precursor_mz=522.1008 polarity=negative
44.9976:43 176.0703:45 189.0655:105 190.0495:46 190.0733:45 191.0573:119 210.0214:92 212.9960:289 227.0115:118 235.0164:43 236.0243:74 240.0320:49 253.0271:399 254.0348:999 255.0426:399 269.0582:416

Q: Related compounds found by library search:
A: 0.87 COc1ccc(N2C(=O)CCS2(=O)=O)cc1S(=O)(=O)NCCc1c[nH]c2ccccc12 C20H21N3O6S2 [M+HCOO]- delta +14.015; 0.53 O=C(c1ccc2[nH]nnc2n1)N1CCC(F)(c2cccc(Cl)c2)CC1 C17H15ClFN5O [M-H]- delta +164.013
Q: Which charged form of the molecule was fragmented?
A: [M+HCOO]-
Q: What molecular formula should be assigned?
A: C21H23N3O6S2
Q: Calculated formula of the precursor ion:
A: C22H24N3O8S2-
Q: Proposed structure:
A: c1ccc2[nH]cc(CCNS(=O)(=O)c3cc(N4C(=O)C(C)CS4(=O)=O)ccc3OC)c2c1
Q: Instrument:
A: Orbitrap ID-X
Q: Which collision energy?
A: 60% (normalized)
